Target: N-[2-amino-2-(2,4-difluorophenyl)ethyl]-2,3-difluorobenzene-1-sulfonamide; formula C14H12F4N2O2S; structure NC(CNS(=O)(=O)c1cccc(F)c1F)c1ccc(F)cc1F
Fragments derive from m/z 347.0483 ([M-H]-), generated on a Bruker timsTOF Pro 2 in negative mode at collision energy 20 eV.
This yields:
327.042:999 347.049:349 176.983:209 307.037:191 151.067:121 158.992:86 113.021:73 175.974:67 243.074:27
Ion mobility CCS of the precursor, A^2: 170.2
